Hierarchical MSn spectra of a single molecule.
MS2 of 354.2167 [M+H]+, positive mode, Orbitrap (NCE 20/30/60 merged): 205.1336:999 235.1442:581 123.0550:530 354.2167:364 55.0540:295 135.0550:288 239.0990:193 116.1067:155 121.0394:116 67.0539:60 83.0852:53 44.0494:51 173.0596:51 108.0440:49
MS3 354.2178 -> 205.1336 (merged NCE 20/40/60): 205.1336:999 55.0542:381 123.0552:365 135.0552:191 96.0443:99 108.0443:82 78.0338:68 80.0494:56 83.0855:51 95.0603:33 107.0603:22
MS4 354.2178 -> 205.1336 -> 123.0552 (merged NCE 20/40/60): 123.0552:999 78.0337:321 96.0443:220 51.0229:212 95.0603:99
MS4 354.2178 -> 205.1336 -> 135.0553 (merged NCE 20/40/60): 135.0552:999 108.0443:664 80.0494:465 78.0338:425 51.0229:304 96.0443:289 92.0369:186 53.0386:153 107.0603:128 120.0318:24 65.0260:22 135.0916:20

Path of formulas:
C21H28N3O2+ -(C9H11NO)-> C12H17N2O+ -(C6H10)-> C6H7N2O+
C21H28N3O2+ -(C9H11NO)-> C12H17N2O+ -(C5H10)-> C7H7N2O+
Q: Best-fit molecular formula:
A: C21H27N3O2
Q: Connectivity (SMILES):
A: CCC(CC)(CO)CNc1ncccc1C(=O)N1CCc2ccccc21
